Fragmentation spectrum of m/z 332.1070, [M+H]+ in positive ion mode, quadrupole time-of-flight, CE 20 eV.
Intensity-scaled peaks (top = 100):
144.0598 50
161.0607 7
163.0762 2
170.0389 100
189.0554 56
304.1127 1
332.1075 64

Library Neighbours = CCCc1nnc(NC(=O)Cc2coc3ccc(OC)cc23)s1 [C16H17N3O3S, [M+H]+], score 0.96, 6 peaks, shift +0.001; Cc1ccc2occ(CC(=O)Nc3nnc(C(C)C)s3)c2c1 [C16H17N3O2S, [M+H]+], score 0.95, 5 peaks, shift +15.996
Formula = C16H17N3O3S
Fragments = 189.0554 C11H9O3+, 170.0389 C6H8N3OS+, 161.0607 C10H9O2+, 144.0598 C5H10N3S+
Name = 2-(5-methoxy-1-benzofuran-3-yl)-N-[5-(propan-2-yl)-1,3,4-thiadiazol-2-yl]acetamide
Smiles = COc1ccc2occ(CC(=O)Nc3nnc(C(C)C)s3)c2c1
